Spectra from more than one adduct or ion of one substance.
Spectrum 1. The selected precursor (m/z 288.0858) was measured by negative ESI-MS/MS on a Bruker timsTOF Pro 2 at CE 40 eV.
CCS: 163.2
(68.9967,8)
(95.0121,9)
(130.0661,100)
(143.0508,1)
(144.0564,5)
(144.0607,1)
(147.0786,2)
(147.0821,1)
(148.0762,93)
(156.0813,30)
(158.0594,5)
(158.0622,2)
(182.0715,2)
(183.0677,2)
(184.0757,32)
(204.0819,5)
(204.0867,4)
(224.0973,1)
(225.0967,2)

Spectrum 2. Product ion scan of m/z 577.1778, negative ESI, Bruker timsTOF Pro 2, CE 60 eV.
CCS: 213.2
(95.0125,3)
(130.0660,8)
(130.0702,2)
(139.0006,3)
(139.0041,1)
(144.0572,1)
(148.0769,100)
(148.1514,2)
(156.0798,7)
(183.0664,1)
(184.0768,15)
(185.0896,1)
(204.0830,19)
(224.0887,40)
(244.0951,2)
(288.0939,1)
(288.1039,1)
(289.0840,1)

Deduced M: 289.0931 from 288.0858 as [M-H]-; 289.0925 from 577.1778 as [2M-H]-.
- Formula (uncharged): C13H14F3NO3
- Top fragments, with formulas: from the [2M-H]- precursor, 224.0887 C12H12F2NO-; 204.0830 C12H11FNO-; 184.0768 C12H10NO-; 148.0769 C9H10NO-; 130.0660 C9H8N-
- SMILES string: Cc1ccc(C)c(C(=O)NC(CC(=O)O)C(F)(F)F)c1
